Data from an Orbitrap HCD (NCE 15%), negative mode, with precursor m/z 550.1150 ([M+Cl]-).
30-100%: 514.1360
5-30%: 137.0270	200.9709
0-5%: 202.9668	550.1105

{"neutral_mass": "515.1450", "precursor_ion": "C21H24ClF3N5O5S-", "fragments": "514.1360 C21H23F3N5O5S-", "neutral_losses": "ClH (hydrogen chloride) to 514.1360", "formula": "C21H24F3N5O5S", "rdbe": "11", "groups": "amide; alcohol; thiophene; pyrazole; pyrimidine; trifluoromethyl", "smiles": "c12sc(Cc3c(C(F)(F)F)n[nH]c3C)c(C(=O)N3CC(C)(O)CO3)c1c(=O)n(C)c(=O)n2C(C)C"}
